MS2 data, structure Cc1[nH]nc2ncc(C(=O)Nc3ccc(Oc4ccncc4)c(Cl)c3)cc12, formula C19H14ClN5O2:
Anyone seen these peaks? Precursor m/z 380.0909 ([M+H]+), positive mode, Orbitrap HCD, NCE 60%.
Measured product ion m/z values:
52.0307	3.6
79.0415	100.0
96.0443	4.7
111.0314	5.9
132.0444	3.7
150.0662	12.7
158.0601	3.3
160.0505	16.2
220.0400	8.7
221.0479	4.3
222.0319	10.1
247.0272	13.5
